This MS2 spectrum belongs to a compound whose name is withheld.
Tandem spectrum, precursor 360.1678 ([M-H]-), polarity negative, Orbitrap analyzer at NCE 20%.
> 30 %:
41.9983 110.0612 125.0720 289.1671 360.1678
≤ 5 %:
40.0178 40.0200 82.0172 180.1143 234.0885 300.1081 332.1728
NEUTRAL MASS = 361.1750
PRECURSOR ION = C17H22N5O4-
FRAGMENTS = 180.1143 C9H14N3O-, 125.0720 C6H9N2O-, 110.0612 C6H8NO-, 41.9983 CNO-
FORMULA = C17H23N5O4
RDBE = 9
SMILES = CC(C)c1cc(NC(=O)C(=O)Nc2cc(C3CCCOC3)nn2C)no1
